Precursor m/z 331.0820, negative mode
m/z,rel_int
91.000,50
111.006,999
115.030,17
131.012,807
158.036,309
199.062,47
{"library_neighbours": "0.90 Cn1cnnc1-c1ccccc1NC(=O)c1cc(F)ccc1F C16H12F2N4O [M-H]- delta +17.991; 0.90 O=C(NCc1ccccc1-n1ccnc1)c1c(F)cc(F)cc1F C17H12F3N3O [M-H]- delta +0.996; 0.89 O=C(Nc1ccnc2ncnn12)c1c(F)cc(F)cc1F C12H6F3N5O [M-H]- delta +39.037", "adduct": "[M-H]-", "neutral_mass": "332.0885", "formula": "C16H11F3N4O", "rdbe": "12", "smiles": "Cc1nncn1-c1cccc(NC(=O)c2cc(F)c(F)cc2F)c1", "instrument": "Bruker timsTOF Pro 2", "collision_energy": "40 eV", "ccs": "175.6"}
